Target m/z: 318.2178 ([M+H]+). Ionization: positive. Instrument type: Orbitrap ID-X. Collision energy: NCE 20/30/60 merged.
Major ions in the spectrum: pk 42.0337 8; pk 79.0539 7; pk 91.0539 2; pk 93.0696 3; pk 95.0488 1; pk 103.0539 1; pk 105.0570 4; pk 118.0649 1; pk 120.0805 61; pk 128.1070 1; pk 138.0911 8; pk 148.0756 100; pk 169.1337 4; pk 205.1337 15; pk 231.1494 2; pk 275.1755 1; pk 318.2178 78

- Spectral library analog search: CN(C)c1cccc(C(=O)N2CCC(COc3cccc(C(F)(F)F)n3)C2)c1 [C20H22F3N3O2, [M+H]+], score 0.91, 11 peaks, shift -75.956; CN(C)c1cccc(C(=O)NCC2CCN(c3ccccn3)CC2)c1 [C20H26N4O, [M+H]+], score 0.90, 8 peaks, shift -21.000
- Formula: C18H27N3O2
- Exercise: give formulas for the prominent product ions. 205.1337 C12H17N2O+; 148.0756 C9H10NO+; 138.0911 C8H12NO+; 120.0805 C8H10N+; 42.0337 C2H4N+
- rdbe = 7
- Candidate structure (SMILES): C1OCCC1N1CCCN(C(=O)c2cccc(N(C)C)c2)CC1
